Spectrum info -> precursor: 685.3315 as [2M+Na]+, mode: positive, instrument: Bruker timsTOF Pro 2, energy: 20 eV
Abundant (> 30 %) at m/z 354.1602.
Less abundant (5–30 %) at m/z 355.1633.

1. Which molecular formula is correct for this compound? C15H23F2N3O3
2. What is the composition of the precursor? C30H46F4N6NaO6+
